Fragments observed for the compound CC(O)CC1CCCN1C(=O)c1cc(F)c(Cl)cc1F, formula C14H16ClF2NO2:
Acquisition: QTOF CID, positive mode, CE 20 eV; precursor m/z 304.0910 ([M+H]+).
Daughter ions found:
m/z = 304.092 286.081 244.034 204.003 192.003 174.976 95.086
abundance = 104 1000 841 87 36 634 134
ion = [C14H17ClF2NO2+] [C14H15ClF2NO+] [C11H9ClF2NO+] [C8H5ClF2NO+] [C7H5ClF2NO+] [C7H2ClF2O+] [C7H11+]
Ion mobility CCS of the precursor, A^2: 164.2
